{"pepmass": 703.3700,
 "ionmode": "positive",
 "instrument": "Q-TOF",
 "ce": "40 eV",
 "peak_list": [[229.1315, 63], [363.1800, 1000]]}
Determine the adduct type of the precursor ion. [2M+Na]+
Monoisotopic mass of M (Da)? 340.1899
Deduce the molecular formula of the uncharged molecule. C19H24N4O2
Elemental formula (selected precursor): C38H48N8NaO4+
Structure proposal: CCN1CC(CN(C)C(=O)NCc2ccccn2)Oc2ccccc21
